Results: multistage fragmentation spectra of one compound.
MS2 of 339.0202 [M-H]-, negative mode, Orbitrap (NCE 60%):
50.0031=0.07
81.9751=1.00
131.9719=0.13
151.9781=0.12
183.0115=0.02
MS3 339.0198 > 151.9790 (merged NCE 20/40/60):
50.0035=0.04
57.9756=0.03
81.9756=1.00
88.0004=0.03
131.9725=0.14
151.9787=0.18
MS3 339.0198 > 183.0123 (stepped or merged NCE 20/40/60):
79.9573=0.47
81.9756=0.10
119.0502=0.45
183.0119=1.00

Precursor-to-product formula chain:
C10H10F3N4O2S2- -(C6H9N3O2S)-> C4HF3NS-
Question: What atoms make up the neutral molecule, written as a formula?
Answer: C10H11F3N4O2S2
Question: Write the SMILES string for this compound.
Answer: Cc1cnn(C)c1S(=O)(=O)NCc1nc(C(F)(F)F)cs1
